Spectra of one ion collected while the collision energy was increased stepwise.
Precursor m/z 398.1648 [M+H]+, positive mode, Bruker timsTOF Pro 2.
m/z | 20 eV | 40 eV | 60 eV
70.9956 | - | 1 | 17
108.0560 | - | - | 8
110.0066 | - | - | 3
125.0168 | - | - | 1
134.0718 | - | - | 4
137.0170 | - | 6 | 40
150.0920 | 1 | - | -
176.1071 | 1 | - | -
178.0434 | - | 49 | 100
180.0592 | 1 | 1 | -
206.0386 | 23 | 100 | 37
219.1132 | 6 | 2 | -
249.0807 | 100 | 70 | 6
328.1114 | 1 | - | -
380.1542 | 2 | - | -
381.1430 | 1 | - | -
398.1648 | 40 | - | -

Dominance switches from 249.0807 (C11H13N4OS+) to 178.0434 (C8H8N3S+) across the collision energy range.
Annotate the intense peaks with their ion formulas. 249.0807 C11H13N4OS+, 206.0386 C9H8N3OS+, 178.0434 C8H8N3S+, 137.0170 C6H5N2S+. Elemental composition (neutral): C20H23N5O2S. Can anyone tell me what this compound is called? 2-(2-methoxyphenyl)-1-[4-methyl-2-(1-methyl-1H-pyrazol-4-yl)-1,3-thiazole-5-carbonyl]piperazine. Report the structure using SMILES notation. COc1ccccc1C1CNCCN1C(=O)c1sc(-c2cnn(C)c2)nc1C.
